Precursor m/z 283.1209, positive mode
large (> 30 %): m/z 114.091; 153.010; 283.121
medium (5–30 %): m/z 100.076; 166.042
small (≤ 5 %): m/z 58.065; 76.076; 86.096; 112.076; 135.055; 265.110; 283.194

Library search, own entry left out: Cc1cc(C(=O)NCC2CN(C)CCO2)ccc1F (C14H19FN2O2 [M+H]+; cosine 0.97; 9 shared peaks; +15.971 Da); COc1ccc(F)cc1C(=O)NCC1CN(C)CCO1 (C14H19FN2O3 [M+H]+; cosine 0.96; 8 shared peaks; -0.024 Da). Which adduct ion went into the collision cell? [M+H]+. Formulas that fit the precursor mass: C14H19ClN2O2 (+0.4 ppm), C7H19ClN8S (-2.0 ppm), C11H20ClFN2O3 (-3.6 ppm); 12 CHNOPSFCl formulas within 5 ppm. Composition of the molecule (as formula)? C14H19ClN2O2. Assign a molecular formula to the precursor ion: C14H20ClN2O2+. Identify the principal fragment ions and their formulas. 166.042 C9H9ClN+; 153.010 C8H6ClO+; 114.091 C6H12NO+; 100.076 C5H10NO+. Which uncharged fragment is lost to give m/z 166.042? C5H11NO2. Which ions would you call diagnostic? 100.076 = methylene-morpholinium. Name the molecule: 3-chloro-4-methyl-N-[(4-methylmorpholin-2-yl)methyl]benzamide. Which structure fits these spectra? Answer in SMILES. Clc1cc(C(=O)NCC2CN(C)CCO2)ccc1C. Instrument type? Orbitrap ID-X. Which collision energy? 20% (normalized).
